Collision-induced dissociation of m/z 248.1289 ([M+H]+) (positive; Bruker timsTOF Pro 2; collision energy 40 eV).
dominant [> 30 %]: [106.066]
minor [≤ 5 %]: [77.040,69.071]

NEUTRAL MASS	247.1208
FORMULA	C14H17NO3
PRECURSOR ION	C14H18NO3+
FRAGMENTS	106.066 C7H8N+, 69.071 C5H9+
SMILES	O=C(O)Cc1ccc(NC(=O)C2CCCC2)cc1
